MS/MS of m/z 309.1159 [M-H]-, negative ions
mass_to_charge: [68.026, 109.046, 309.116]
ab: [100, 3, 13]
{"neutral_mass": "310.1230", "formula": "C17H15FN4O", "precursor_ion": "C17H14FN4O-", "name": "2-(3-fluorophenyl)-N-{4-[(1H-1,2,4-triazol-1-yl)methyl]phenyl}acetamide", "smiles": "O=C(Cc1cccc(F)c1)Nc1ccc(Cn2cncn2)cc1", "instrument": "Bruker timsTOF Pro 2", "collision_energy": "20 eV", "ccs": "179.0"}
